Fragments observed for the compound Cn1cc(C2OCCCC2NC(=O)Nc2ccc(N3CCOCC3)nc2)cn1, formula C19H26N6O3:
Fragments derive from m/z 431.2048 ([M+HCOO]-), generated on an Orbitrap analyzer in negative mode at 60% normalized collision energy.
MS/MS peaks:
| Peak m/z | Relative intensity | label |
| --- | --- | --- |
| 44.9977 | 379 |  |
| 107.0483 | 31 | C5H5N3- |
| 120.0562 | 95 | C6H6N3- |
| 132.0561 | 312 | C7H6N3- |
| 133.0639 | 141 | C7H7N3- |
| 134.0718 | 135 | C7H8N3- |
| 178.0979 | 999 | C9H12N3O- |
